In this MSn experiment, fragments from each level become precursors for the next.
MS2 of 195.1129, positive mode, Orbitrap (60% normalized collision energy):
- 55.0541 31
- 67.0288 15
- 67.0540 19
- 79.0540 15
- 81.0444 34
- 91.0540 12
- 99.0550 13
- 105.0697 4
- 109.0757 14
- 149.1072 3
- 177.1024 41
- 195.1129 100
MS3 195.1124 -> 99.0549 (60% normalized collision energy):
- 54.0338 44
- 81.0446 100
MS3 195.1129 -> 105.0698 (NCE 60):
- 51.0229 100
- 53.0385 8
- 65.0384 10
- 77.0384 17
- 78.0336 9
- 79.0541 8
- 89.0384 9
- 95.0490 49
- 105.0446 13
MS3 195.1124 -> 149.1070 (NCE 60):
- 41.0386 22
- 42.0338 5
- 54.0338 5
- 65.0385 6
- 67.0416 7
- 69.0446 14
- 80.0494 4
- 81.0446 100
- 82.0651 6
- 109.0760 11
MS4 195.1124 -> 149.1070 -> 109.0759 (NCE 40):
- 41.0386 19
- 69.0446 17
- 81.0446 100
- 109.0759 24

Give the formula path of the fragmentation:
C10H15N2O2+ -(C6H8O)-> C4H7N2O+
C10H15N2O2+ -(CH2O2)-> C9H13N2+ -(C3H4)-> C6H9N2+
adduct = [M+H]+
formula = C10H14N2O2
smiles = O=C(O)c1cc(C2CCCCC2)[nH]n1
